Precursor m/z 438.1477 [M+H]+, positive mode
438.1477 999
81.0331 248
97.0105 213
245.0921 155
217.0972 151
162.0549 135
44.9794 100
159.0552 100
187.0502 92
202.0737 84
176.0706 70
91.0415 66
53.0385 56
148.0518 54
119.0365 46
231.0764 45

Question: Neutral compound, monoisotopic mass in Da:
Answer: 437.1409
Question: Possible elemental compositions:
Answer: C23H23N3O4S (-1.2 ppm), C13H28ClN3O11 (-1.9 ppm), C24H19N7S (-4.2 ppm); 110 CHNOPSFCl formulas within 5 ppm
Question: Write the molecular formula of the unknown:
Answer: C23H23N3O4S
Question: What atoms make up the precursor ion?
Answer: C23H24N3O4S+
Question: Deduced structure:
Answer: c1cc(OC)c(-c2cc(C(=O)N(Cc3ccsc3)Cc3ccco3)n(C)n2)cc1OC
Question: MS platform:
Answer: Orbitrap ID-X, MSn scans merged into one pseudo-MS2
Question: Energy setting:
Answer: merged NCE 20/40/45/60
